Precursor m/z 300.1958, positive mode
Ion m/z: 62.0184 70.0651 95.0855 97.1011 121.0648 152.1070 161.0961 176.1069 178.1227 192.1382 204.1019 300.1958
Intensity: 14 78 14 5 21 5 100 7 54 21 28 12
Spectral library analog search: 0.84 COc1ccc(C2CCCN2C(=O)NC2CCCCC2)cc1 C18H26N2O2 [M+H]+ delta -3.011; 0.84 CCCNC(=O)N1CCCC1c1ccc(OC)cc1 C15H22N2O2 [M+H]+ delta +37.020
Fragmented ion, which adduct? [M+H-H2O]+
Neutral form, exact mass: 317.1991
Which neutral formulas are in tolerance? C19H27NO3 (0.0 ppm), C9H25F2N7O3 (+1.2 ppm), C16H28FNO4 (-3.6 ppm); 9 CHNOPSFCl formulas within 5 ppm
Which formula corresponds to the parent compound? C19H27NO3
Which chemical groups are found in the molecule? amide; alcohol; methoxy; benzene ring; pyrrolidine
Enter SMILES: COc1ccccc1C1CCCN1C(=O)CC1(O)CCCCC1
Instrument: Orbitrap ID-X
CE: NCE 30%
